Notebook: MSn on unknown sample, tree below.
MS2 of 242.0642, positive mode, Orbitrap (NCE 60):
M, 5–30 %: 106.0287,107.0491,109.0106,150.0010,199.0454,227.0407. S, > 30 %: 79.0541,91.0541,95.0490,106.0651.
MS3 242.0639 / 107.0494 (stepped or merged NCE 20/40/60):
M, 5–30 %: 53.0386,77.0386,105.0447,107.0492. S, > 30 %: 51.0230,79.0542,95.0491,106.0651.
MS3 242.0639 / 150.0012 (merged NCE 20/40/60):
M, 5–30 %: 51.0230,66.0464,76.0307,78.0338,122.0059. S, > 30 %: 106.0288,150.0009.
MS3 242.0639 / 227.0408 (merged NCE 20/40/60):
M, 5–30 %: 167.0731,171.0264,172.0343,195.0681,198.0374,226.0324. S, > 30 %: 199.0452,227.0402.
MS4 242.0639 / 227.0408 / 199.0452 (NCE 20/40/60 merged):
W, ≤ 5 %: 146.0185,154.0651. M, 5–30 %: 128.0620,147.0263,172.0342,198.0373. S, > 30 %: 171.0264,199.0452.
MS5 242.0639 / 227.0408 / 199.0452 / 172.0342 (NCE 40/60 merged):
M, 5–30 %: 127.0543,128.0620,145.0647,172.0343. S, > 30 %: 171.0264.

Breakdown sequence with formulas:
C14H12NOS+, minus C7H8 gives C7H4NOS+
C14H12NOS+, minus CH3 gives C13H9NOS+, minus CO gives C12H9NS+, minus CHN gives C11H8S+
{"adduct": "[M+H]+", "formula": "C14H11NOS", "class": "Organoheterocyclic compounds / Benzothiazoles", "smiles": "c1cccc2sn(-c3ccc(C)cc3)c(=O)c12", "name": "PBIT"}
